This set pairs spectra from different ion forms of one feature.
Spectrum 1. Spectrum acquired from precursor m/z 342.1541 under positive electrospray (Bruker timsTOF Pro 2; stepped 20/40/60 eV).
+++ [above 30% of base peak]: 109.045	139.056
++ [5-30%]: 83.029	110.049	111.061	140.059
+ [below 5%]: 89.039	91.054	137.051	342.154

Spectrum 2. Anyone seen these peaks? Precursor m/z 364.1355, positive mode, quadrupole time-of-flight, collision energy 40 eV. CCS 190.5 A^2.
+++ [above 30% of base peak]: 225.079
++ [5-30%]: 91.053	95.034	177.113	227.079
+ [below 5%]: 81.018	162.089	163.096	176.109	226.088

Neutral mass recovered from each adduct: 341.1468 from 342.1541 as [M+H]+, 341.1463 from 364.1355 as [M+Na]+.
Anyone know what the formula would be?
C17H24FNO3S
Interpreted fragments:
from the [M+H]+ precursor, 139.056 C8H8FO+, 111.061 C7H8F+, 109.045 C7H6F+, 83.029 C5H4F+
Deduced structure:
C1CCCCC1CNC(=O)CS(=O)Cc1cc(F)ccc1OC
